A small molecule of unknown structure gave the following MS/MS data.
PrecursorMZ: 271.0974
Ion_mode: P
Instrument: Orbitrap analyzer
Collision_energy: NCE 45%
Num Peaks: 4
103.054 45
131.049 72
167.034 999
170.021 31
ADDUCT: [M+H]+
FORMULA: C16H14O4
NP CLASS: Shikimates and Phenylpropanoids > Flavonoids > Flavanones
SMILES: c1(C2CC(=O)c3c(OC)cc(O)cc3O2)ccccc1
NAME: Alpinetin
REPORTED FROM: Boesenbergia rotunda, Alpinia mutica, among others
